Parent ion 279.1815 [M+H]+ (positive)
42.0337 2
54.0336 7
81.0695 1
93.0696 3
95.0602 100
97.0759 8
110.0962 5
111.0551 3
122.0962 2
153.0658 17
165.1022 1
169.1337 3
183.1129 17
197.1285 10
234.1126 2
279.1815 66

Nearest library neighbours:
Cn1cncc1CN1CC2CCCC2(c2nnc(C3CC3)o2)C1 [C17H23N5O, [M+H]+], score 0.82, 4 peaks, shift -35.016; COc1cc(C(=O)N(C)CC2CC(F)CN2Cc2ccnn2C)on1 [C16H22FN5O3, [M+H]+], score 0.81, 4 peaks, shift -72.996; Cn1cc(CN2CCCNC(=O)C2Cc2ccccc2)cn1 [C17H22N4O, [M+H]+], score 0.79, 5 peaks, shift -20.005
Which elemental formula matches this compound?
C14H22N4O2
Give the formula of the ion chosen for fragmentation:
C14H23N4O2+
Compute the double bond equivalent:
6
What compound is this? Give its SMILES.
c1(COCC(=O)NC23CCCC2NCC3)nccn1C
Name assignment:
2-[(1-methyl-1H-imidazol-2-yl)methoxy]-N-{octahydrocyclopenta[b]pyrrol-3a-yl}acetamide
Instrument:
Orbitrap ID-X
Collision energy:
merged NCE 20/30/60
